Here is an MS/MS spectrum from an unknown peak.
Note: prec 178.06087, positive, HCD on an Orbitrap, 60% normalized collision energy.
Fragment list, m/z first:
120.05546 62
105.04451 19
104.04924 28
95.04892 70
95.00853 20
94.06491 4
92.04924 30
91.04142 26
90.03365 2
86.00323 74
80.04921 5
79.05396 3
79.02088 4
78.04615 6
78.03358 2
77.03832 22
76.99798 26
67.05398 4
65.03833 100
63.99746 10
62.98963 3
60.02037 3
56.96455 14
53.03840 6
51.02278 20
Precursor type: [M+H]+. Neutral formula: C8H7N3O2. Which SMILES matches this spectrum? O=C(O)Cn1nnc2ccccc21.
